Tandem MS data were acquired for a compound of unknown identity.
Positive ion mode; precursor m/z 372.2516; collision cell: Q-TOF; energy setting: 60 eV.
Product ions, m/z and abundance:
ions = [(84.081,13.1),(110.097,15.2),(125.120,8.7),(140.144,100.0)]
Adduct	[M+H]+
Formula	C19H29N7O
Groups	amide, tertiary amine, aniline nitrogen, piperidine, piperazine
Smiles	CC(C)C(C(=O)N1CCN(c2cncc3ncnn23)CC1)N1CCCCC1
Name	3-methyl-2-(piperidin-1-yl)-1-(4-{[1,2,4]triazolo[1,5-a]pyrazin-5-yl}piperazin-1-yl)butan-1-one
